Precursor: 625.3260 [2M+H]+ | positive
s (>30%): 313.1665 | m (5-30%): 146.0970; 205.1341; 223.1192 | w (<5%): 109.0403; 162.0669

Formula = C17H20N4O2
Smiles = Cc1cc(C(=O)N(C)C2CCCN(c3ccccc3)C2=O)[nH]n1
Instrument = Bruker timsTOF Pro 2
Collision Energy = 40 eV
Ccs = 247.8
